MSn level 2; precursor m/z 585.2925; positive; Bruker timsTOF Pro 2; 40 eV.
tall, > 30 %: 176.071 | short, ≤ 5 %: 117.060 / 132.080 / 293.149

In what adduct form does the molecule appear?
[2M+H]+
Which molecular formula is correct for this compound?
C15H20N2O4
Any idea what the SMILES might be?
O=C1OCCN1c1ccc(CNC2COCCOC2)cc1
Identified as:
3-(4-{[(1,4-dioxepan-6-yl)amino]methyl}phenyl)-1,3-oxazolidin-2-one
